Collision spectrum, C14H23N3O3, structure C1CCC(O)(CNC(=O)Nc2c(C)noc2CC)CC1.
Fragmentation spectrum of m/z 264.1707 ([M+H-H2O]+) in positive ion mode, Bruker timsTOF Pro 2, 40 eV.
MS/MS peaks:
[67.0547,7]
[85.0401,11]
[86.0611,60]
[91.0554,8]
[93.0711,22]
[95.0866,100]
[110.0600,5]
[112.1132,11]
